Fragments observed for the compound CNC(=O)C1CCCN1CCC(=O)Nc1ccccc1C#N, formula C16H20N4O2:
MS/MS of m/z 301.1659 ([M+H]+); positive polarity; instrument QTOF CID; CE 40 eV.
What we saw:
INTENSE (> 30 %):
70.066 [C4H8N+],82.066 [C5H8N+],141.103 [C7H13N2O+],145.041 [C8H5N2O+],173.072 [C10H9N2O+],242.130 [C14H16N3O+]
MODERATE (5–30 %):
117.046 [C7H5N2+],143.061 [C9H7N2+]
Ion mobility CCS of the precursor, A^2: 168.3
